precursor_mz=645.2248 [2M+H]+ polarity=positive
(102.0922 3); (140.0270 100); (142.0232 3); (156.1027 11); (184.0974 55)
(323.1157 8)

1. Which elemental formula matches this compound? C16H19ClN2O3
2. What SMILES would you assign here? O=C(C1CC(=O)N(c2ccccc2Cl)C1)N1CCCOCC1
3. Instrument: Bruker timsTOF Pro 2
4. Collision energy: 60 eV
5. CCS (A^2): 246.6
